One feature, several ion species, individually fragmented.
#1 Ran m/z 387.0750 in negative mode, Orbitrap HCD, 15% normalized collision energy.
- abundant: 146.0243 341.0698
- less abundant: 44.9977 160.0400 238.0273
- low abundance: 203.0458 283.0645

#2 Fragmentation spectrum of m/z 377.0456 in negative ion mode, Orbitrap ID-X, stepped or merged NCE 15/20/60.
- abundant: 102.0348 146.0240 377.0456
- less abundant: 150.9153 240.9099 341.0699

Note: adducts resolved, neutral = 342.0768 from 387.0750 as [M+HCOO]-, 342.0762 from 377.0456 as [M+Cl]-.
Deduce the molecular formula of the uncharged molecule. C18H15ClN2O3
Top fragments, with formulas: from the [M+Cl]- precursor, 341.0699 C18H14ClN2O3-; 146.0240 C8H4NO2-; 102.0348 C7H4N-
Annotation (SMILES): N#Cc1ccc(C(=O)OCC(=O)NCCc2ccc(Cl)cc2)cc1
